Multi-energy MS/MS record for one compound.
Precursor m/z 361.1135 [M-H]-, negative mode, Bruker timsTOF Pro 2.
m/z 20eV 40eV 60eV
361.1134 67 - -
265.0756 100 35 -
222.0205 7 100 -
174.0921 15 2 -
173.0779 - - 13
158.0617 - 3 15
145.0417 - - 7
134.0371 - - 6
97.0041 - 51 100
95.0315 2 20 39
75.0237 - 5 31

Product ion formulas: 265.0756 C13H14ClN2O2-; 222.0205 C10H7ClN2O2-; 174.0921 C11H12NO-; 158.0617 C10H8NO-; 95.0315 C6H4F-; 75.0237 C6H3-
Assigned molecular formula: C19H20ClFN2O2
Give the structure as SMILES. CC(C)C(NC(=O)c1ccccc1F)C(=O)NCc1cccc(Cl)c1
